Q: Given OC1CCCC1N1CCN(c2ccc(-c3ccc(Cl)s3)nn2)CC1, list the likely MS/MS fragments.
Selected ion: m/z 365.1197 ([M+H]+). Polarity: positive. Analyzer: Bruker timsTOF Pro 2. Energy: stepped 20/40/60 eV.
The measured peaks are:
{"msms": {"104.956": 2, "128.108": 4, "175.033": 3, "194.978": 9, "196.993": 3, "202.044": 4, "206.048": 3, "236.005": 2, "238.021": 100, "264.036": 36, "365.121": 97}}
Ion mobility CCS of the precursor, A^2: 189.8
